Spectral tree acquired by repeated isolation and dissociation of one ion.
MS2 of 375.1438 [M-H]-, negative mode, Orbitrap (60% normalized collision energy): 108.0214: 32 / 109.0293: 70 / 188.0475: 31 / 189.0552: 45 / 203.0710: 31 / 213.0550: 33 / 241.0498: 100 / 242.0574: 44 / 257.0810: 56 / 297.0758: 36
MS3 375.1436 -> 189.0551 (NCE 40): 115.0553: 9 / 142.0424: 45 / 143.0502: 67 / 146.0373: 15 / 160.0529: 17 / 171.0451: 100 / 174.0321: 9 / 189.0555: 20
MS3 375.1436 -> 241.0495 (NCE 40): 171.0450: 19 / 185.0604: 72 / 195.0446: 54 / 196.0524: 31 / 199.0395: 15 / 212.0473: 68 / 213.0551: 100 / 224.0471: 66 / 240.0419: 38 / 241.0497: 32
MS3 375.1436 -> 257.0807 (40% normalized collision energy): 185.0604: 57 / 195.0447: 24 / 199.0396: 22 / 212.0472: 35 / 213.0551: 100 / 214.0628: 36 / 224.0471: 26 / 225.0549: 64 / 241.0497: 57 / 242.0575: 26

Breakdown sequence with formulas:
C20H23O7- -(C9H14O4)-> C11H9O3-
C20H23O7- -(C6H14O3)-> C14H9O4-
C20H23O7- -(C5H10O3)-> C15H13O4-
FORMULA: C20H24O7
SMILES: Oc1cc2c(cc1OC)CC(O)(CO)C(CO)C2c1ccc(O)c(OC)c1
NAME: Cycloolivil
REPORTED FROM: Cerbera manghas, Olea capensis, Stereospermum kunthianum, Olea europaea and others
